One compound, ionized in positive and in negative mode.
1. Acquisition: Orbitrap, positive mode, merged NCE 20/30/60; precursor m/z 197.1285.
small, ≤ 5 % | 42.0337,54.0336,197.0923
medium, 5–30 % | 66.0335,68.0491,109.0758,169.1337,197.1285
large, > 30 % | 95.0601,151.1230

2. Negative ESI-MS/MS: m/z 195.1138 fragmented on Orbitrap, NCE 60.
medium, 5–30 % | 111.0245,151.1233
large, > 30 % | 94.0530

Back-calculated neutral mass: 196.1212 from 197.1285 as [M+H]+; 196.1211 from 195.1138 as [M-H]-.
1. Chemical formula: C10H16N2O2
2. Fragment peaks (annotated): from the [M-H]- precursor, 94.0530 C5H6N2-
3. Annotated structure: CC(C)(C)Cc1cn[nH]c1CC(=O)O
